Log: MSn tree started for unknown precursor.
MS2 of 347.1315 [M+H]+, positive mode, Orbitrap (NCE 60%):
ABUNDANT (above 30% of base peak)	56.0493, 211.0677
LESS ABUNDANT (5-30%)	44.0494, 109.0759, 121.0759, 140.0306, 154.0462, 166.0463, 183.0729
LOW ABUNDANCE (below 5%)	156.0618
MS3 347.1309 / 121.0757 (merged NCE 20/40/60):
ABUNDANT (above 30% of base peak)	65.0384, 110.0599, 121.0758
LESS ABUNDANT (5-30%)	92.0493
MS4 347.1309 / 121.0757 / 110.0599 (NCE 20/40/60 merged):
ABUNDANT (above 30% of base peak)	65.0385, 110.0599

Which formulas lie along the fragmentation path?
C17H17F2N4O2+, minus C10H8F2N2O2 gives C7H9N2+
Question: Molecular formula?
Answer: C17H16F2N4O2
Question: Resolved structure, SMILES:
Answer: Cc1ccnc(NC(=O)CN2CCN(c3ccc(F)c(F)c3)C2=O)c1
